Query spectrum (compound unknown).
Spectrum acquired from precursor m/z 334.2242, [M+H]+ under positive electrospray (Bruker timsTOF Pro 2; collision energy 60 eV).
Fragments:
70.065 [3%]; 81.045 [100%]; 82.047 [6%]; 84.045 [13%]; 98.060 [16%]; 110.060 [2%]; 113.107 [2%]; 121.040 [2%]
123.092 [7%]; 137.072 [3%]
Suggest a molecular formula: C17H27N5O2. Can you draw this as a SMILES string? CC(C)n1ccnc1CN1CCCN(C(=O)C2CCC(=O)N2)CC1.
